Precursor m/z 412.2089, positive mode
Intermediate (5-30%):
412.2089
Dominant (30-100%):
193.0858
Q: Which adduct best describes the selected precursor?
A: [M+H]+
Q: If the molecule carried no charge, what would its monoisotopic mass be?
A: 411.2019
Q: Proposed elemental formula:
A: C20H25N7O3
Q: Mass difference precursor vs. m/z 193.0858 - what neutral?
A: C9H13N7
Q: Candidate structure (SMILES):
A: CCOc1ccc(C(=O)N2CCN(c3ncnc4c3nnn4C)CC2)cc1OCC
Q: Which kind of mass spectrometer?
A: Orbitrap ID-X
Q: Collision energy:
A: NCE 15%
